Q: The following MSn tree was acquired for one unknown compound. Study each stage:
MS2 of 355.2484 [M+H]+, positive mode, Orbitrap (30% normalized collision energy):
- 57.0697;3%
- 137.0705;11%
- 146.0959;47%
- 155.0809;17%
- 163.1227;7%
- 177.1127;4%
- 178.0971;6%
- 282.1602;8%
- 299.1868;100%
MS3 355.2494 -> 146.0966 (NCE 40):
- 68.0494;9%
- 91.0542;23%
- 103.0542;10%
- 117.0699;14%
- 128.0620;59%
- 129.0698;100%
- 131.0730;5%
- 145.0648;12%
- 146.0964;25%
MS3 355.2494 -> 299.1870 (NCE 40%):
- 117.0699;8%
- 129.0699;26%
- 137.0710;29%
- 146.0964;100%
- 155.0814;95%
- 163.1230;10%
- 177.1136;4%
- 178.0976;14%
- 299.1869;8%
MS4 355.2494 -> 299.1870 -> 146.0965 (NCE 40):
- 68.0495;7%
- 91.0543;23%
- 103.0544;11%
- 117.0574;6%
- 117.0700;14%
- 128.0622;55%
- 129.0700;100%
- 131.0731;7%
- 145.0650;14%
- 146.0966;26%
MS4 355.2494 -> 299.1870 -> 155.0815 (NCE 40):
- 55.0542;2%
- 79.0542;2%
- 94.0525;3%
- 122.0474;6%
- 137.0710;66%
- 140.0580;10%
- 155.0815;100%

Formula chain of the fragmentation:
C21H31N4O+ -(C11H19N3O)-> C10H12N+
C21H31N4O+ -(C4H8)-> C17H23N4O+ -(C7H11N3O)-> C10H12N+
- Which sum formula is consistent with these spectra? C21H30N4O
- Give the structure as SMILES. CC(C)c1cc(C(=O)N2CC(N)C(c3ccccc3)C2)nn1C(C)(C)C
